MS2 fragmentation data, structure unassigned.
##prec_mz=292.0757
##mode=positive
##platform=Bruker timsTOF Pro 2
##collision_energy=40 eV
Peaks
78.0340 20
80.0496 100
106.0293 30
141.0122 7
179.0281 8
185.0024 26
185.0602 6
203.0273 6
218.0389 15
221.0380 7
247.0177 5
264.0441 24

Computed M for [M+H]+: 292.0757 - 1.0073 = 291.0684
A 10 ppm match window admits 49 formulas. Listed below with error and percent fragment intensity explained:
C13H13N3O3S +2.3 ppm, 100%
C12H15ClFNO4 +3.6 ppm, 98%
C11H15FNO5P +4.2 ppm, 100%
C8H14ClN7OS +5.2 ppm, 97%
Tied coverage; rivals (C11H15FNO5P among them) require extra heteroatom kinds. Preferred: C13H13N3O3S, +2.3 ppm, RDBE 9.
My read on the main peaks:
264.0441 C11H10N3O3S+, loss of ethylene (C2H4)
218.0389 C10H8N3OS+, loss of C3H6O2
185.0024 C6H5N2O3S+, loss of C7H9N
141.0122 C5H5N2OS+, loss of C8H9NO2
106.0293 C6H4NO+, loss of C7H10N2O2S
80.0496 C5H6N+, loss of C8H8N2O3S
78.0340 C5H4N+, loss of C8H10N2O3S
Assign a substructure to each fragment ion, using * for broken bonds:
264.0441 *OC(=O)c1sc(NC(=O)c2cccnc2)nc1C
218.0389 *c1sc(NC(=O)c2cccnc2)nc1C
185.0024 *OC(=O)c1sc(NC(*)=O)nc1C
106.0293 *C(=O)c1cccnc1
These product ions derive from CCOC(=O)c1sc(NC(=O)c2cccnc2)nc1C, molecular formula C13H13N3O3S.
